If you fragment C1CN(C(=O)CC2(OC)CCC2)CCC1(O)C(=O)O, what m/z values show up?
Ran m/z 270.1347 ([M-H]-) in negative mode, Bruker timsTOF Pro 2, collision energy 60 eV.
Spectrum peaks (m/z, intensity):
144.066/32
142.066/3
124.042/8
110.059/4
98.062/72
93.036/11
69.035/100
